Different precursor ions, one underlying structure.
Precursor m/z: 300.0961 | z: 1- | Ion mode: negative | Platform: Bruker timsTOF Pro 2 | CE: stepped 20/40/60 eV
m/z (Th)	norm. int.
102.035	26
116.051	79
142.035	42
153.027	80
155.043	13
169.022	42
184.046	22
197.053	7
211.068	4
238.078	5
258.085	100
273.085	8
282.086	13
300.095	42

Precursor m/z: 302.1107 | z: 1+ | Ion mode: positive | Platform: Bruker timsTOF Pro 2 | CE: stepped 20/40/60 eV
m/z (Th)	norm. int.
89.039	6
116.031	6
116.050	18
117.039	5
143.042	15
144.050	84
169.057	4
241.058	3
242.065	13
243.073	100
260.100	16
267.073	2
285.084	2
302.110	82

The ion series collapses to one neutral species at 301.1034 from 300.0961 as [M-H]-; 301.1034 from 302.1107 as [M+H]+.
Question: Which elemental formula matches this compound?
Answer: C16H13F2N3O
Question: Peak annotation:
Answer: from the [M+H]+ precursor, 260.100 C14H12F2N3+; 243.073 C14H9F2N2+; 144.050 C6H6F2N2+; 143.042 C6H5F2N2+; 116.050 C8H6N+
Question: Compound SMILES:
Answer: CC(=O)Nc1cc(F)c(F)cc1NCc1ccccc1C#N
